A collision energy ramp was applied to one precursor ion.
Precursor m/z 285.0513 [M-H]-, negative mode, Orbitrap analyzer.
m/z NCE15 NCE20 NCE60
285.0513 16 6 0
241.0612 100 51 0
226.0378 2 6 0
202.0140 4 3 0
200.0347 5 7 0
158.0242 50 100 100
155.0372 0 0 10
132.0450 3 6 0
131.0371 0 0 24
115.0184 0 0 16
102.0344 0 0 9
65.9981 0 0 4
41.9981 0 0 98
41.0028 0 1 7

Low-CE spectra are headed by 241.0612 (C13H9N2O3-); high-CE spectra are headed by 158.0242 (C9H4NO2-).
1. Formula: C14H10N2O5
2. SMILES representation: Cc1cc(C(=O)Nc2ccc3oc(C(=O)O)cc3c2)on1
